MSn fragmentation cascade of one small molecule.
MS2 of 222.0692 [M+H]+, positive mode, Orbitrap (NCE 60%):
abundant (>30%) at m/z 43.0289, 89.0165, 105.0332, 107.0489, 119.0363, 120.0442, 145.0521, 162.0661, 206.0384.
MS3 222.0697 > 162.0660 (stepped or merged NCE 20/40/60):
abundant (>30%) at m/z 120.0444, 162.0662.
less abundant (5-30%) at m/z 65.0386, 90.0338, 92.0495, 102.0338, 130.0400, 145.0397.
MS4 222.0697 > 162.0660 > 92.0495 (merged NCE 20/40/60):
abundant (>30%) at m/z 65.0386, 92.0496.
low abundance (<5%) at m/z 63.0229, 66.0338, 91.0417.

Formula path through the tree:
C10H12N3OS+ -(C2H4S)-> C8H8N3O+
{"formula": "C10H11N3OS", "smiles": "COc1ccccc1-c1nc(SC)n[nH]1"}
